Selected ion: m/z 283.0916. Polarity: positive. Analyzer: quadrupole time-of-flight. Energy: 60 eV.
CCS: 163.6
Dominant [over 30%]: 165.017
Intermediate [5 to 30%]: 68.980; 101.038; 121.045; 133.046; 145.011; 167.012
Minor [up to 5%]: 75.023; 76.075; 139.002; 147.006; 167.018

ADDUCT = [M+H]+
NEUTRAL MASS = 282.0838
FRAGMENTS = 165.017 C9H6FS+; 145.011 C9H5S+
FORMULA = C13H15FN2O2S
GROUPS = alcohol, urea, benzene ring, thiophene, aryl fluoride
SMILES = CC(O)CNC(=O)NCc1cc2cc(F)ccc2s1
